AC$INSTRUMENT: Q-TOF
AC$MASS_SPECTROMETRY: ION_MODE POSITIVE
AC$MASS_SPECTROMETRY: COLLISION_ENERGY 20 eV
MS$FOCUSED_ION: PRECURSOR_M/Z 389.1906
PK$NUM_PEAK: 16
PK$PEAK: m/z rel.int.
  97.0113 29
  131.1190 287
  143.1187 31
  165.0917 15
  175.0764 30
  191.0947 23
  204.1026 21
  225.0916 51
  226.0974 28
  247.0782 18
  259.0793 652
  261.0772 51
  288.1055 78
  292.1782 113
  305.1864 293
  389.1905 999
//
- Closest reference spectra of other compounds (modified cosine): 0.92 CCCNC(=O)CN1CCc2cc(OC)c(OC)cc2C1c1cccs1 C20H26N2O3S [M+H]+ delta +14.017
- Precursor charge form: [M+H]+
- So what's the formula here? C21H28N2O3S
- Label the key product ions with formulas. 305.1864 C17H25N2O3+; 259.0793 C15H15O2S+; 131.1190 C6H15N2O+
- Ring/double-bond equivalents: 9
- Which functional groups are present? amide; methoxy; tertiary amine; benzene ring; thiophene
- What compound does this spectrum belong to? 2-[6,7-dimethoxy-1-(thiophen-2-yl)-1,2,3,4-tetrahydroisoquinolin-2-yl]-N-(2-methylpropyl)acetamide
- Proposed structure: COc1cc2c(cc1OC)C(c1cccs1)N(CC(=O)NCC(C)C)CC2
